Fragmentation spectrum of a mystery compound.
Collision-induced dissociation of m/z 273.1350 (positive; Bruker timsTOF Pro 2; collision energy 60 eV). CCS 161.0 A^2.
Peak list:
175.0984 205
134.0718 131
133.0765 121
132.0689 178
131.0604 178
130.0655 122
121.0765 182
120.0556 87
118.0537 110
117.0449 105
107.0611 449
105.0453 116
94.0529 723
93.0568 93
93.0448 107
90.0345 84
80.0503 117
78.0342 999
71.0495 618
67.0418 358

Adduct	[M+H]+
Formula	C14H16N4O2
Smiles	Cc1cc(NC(=O)C2CCCO2)n(-c2ccccn2)n1
Name	(2S)-N-[3-methyl-1-(pyridin-2-yl)-1H-pyrazol-5-yl]oxolane-2-carboxamide
